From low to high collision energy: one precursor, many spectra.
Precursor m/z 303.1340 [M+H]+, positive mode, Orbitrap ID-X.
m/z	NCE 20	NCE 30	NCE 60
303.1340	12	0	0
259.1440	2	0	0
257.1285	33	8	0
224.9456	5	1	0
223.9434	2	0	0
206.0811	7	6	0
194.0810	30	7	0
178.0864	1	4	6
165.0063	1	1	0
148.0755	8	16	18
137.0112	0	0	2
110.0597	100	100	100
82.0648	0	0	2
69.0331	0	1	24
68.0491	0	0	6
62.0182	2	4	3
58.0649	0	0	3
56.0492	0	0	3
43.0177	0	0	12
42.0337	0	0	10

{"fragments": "257.1285 C15H17N2O2+; 194.0810 C10H12NO3+; 148.0755 C9H10NO+; 110.0597 C6H8NO+; 43.0177 C2H3O+; 42.0337 C2H4N+", "formula": "C16H18N2O4", "smiles": "Cc1nc(CN2CCOc3ccccc3C2C(=O)O)oc1C"}
